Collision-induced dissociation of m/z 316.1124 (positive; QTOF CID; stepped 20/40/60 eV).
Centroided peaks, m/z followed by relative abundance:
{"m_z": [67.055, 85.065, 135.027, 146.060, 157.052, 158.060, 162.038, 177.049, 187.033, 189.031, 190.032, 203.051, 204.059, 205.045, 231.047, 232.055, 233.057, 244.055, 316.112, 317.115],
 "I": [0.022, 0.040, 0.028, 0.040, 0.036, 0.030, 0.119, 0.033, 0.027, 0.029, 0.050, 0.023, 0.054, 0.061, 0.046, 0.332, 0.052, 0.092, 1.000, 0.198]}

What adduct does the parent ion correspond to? [M+H]+
Calc. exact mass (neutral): 315.1041
What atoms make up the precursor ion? C16H18N3O2S+
Assign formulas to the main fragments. 244.055 C12H10N3OS+, 232.055 C11H10N3OS+, 204.059 C10H10N3S+
m/z 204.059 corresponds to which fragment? C10H10N3S+
Loss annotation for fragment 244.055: C4H8O
Proposed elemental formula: C16H17N3O2S
Hydrogen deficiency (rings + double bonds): 10
Which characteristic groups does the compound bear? lactam; aniline nitrogen; benzene ring; thiazole
Proposed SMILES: C1(=O)Cc2cc(-c3csc(NCC4CCCO4)n3)ccc2N1
